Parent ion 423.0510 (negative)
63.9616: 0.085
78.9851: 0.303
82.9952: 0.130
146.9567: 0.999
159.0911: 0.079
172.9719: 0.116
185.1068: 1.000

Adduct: [M-H]-
Formula: C18H20N2O4S3
Rdbe: 10
Smiles: O=S1(=O)CC(NCCc2c[nH]c3ccccc23)C(S(=O)(=O)c2cccs2)C1
Instrument: Orbitrap ID-X
Collision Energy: 20% (normalized)
